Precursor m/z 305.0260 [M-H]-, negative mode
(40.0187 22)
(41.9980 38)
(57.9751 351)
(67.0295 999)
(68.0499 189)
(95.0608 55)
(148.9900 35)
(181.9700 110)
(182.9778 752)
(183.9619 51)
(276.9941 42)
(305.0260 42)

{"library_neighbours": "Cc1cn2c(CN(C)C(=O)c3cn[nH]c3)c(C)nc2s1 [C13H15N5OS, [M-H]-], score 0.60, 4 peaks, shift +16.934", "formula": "C13H11ClN4OS", "smiles": "c12cccc(Cl)c1nc(NC(=O)c1ccnn1CC)s2", "instrument": "Orbitrap ID-X", "collision_energy": "60% (normalized)"}
